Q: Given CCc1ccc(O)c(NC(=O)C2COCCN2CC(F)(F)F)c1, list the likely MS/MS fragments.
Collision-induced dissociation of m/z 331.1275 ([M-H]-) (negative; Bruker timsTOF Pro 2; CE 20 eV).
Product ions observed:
271.109 (100%) (C15H15N2O3-)
331.128 (81%) (C15H18F3N2O3-)
311.122 (19%) (C15H17F2N2O3-)
291.115 (8%) (C15H16FN2O3-)
160.077 (7%) (C10H10NO-)
187.088 (7%) (C11H11N2O-)
227.119 (6%) (C14H15N2O-)
136.077 (6%) (C8H10NO-)
199.088 (6%) (C12H11N2O-)
241.098 (5%)
227.082 (2%) (C13H11N2O2-)
CCS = 175.3
